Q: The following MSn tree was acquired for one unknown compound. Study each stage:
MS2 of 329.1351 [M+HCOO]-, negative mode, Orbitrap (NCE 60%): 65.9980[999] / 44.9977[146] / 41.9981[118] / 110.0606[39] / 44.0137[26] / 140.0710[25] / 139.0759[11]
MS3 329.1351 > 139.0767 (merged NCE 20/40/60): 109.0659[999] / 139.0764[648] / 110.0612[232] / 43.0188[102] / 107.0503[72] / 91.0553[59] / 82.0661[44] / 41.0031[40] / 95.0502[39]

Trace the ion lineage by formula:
C14H21N2O7- -(C6H10N2O5)-> C8H11O2-
Formula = C13H20N2O5
Smiles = COc1cc(C(=O)NC(CCO)C2CCOCC2)on1
Name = N-[3-hydroxy-1-(oxan-4-yl)propyl]-3-methoxy-1,2-oxazole-5-carboxamide
